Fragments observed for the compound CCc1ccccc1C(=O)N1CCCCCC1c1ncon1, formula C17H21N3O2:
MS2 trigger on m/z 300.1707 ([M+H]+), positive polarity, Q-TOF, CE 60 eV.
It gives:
77.039,69
79.054,67
91.054,13
103.055,57
105.070,100
115.055,20
133.065,24
Ion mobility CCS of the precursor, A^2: 164.9
